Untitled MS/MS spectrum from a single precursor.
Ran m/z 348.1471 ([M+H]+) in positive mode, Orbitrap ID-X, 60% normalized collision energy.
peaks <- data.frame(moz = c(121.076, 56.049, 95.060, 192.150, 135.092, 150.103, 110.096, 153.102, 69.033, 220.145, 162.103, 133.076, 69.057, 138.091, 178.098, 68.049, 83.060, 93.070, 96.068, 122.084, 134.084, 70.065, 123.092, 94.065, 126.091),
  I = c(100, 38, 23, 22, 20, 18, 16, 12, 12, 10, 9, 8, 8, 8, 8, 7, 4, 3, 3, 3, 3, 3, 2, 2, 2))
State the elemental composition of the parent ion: C18H23ClN3O2+. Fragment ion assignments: 192.150 C11H18N3+; 150.103 C8H12N3+; 135.092 C8H11N2+; 121.076 C7H9N2+; 110.096 C7H12N+; 95.060 C5H7N2+; 69.033 C4H5O+; 56.049 C3H6N+. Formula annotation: C18H22ClN3O2. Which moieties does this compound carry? amide, benzene ring, pyrazole, aryl chloride. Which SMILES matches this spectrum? Cc1cnn(CC2CN(C(=O)C(C)(C)Oc3ccc(Cl)cc3)C2)c1. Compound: 2-(4-chlorophenoxy)-2-methyl-1-{3-[(4-methyl-1H-pyrazol-1-yl)methyl]azetidin-1-yl}propan-1-one.
